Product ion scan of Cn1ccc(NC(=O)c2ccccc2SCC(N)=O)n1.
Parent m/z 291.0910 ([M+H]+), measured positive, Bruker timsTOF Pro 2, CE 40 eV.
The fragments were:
152.017 100 C7H6NOS+
137.006 44 C7H5OS+
98.072 15 C4H8N3+
109.011 12 C6H5S+
110.072 10
232.055 7 C11H10N3OS+
96.056 6 C4H6N3+
134.007 3 C7H4NS+
154.008 3
151.022 2 C8H7OS+
149.006 2 C8H5OS+
